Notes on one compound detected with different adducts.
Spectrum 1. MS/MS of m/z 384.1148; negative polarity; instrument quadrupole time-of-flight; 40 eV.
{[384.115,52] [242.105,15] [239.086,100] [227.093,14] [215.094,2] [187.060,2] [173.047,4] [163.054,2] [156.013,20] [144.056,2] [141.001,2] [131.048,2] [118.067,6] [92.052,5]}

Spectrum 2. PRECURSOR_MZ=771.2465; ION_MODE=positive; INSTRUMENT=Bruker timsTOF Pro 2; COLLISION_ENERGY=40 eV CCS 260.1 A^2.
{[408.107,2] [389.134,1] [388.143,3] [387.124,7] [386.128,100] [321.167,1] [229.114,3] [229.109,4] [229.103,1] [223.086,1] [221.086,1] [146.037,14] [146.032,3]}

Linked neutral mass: 385.1221 from 384.1148 as [M-H]-; 385.1196 from 771.2465 as [2M+H]+
Question: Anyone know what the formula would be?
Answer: C18H19N5O3S
Question: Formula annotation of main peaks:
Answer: from the [M-H]- precursor, 242.105 C12H12N5O-; 239.086 C11H15N2O2S-; 227.093 C12H11N4O-; 156.013 C6H6NO2S-; 92.052 C6H6N-
Question: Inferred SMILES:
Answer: O=C(c1ccc2[nH]nnc2c1)N1CCC(NS(=O)(=O)c2ccccc2)CC1
Question: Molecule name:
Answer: N-[1-(1H-1,2,3-benzotriazole-5-carbonyl)piperidin-4-yl]benzenesulfonamide
